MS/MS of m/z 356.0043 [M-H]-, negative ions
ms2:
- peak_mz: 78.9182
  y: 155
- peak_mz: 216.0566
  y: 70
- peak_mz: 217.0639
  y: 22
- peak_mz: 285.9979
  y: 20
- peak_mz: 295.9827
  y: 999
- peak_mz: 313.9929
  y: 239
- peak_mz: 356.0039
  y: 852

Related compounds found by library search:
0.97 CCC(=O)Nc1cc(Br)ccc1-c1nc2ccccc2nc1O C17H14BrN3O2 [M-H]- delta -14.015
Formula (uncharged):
C16H12BrN3O2
Main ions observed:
313.9929 C14H9BrN3O-; 295.9827 C14H7BrN3-; 216.0566 C14H6N3-; 78.9182 Br-
Annotated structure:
CC(=O)Nc1cc(Br)ccc1-c1nc2ccccc2nc1O
Instrument:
Bruker timsTOF Pro 2
CE:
stepped 20/40/60 eV
Collision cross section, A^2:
173.1
